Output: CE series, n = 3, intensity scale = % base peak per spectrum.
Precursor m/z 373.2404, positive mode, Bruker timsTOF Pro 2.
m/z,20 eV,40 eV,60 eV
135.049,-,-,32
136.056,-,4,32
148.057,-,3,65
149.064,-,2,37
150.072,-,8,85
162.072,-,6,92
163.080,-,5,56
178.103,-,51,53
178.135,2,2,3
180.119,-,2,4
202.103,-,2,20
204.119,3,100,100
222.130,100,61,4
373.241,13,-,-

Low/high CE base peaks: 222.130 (C13H17FNO+) / 204.119 (C13H15FN+).
Q: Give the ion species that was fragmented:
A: [M+H]+
Q: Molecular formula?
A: C21H29FN4O
Q: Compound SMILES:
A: CC(Nc1nccc(C(C)(C)C)n1)c1cc(F)ccc1N1CCC(O)CC1
Q: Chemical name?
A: 1-(2-{1-[(4-tert-butylpyrimidin-2-yl)amino]ethyl}-4-fluorophenyl)piperidin-4-ol
